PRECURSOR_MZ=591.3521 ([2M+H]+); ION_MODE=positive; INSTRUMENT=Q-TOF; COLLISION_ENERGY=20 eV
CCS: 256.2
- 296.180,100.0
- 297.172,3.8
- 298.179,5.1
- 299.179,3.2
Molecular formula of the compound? C15H25N3OS. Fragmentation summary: 296.180 C15H26N3OS+.
